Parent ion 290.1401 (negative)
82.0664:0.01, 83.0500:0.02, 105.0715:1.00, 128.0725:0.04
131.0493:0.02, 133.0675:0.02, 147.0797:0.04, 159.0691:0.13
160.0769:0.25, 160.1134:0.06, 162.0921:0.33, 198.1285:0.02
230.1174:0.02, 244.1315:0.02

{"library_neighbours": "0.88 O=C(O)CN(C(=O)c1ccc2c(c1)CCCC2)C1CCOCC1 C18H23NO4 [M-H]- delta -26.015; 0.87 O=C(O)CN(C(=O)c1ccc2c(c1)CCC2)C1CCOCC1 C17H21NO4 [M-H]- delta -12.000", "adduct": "[M-H]-", "neutral_mass": "291.1471", "formula": "C16H21NO4", "precursor_ion": "C16H20NO4-", "fragments": "162.0921 C10H12NO-; 160.1134 C11H14N-; 160.0769 C10H10NO-; 159.0691 C10H9NO-; 128.0725 C6H10NO2-; 105.0715 C8H9-", "rdbe": "7", "smiles": "Cc1ccc(C)c(C(=O)N(CC(=O)O)C2CCOCC2)c1", "name": "2-[1-(2,5-dimethylphenyl)-N-(oxan-4-yl)formamido]acetic acid", "instrument": "Bruker timsTOF Pro 2", "collision_energy": "40 eV", "ccs": "173.5"}
